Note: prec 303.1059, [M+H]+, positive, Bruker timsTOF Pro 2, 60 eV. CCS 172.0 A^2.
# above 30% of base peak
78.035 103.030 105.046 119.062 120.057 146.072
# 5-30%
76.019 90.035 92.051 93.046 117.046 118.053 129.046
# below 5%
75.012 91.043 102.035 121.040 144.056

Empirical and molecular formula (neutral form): C15H12F2N4O. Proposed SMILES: CN(CC(=O)Nc1cc(F)cc(F)c1)c1ncccc1C#N. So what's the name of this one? 2-[(3-cyanopyridin-2-yl)(methyl)amino]-N-(3,5-difluorophenyl)acetamide.
